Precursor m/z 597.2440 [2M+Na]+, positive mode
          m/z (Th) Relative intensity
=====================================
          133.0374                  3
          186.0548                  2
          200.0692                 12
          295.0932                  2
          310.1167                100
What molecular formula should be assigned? C15H17N3O3
Contained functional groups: amide; methoxy; benzene ring
Predicted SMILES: c1cc(C)nn(CCC(=O)Nc2ccccc2OC)c1=O
Chemical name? N-(2-methoxyphenyl)-3-(3-methyl-6-oxo-1,6-dihydropyridazin-1-yl)propanamide
Which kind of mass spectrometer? Bruker timsTOF Pro 2
Collision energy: 60 eV
Collision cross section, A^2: 236.4
